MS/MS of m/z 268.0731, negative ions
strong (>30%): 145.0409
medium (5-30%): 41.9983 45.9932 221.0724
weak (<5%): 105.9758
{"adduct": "[M-H]-", "formula": "C14H11N3O3", "fragments": "221.0724 C14H9N2O-; 145.0409 C8H5N2O-; 45.9932 NO2-; 41.9983 CNO-", "smiles": "O=C1NC(c2ccc([N+](=O)[O-])cc2)Nc2ccccc21", "instrument": "Orbitrap ID-X", "collision_energy": "60% (normalized)"}
